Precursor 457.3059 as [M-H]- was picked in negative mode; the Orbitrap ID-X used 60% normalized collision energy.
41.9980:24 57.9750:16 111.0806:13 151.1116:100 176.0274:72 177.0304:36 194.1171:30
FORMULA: C27H42N2O4
FRAGMENTS: 194.1171 C11H16NO2-; 151.1116 C10H15O-; 41.9980 CNO-
CLASS: Lipids and lipid-like molecules > Prenol lipids > Monoterpenoids
SMILES: CC12CCC(C(=O)NCCCCCNC(=O)C34CCC(C)(C(=O)C3)C4(C)C)(CC1=O)C2(C)C
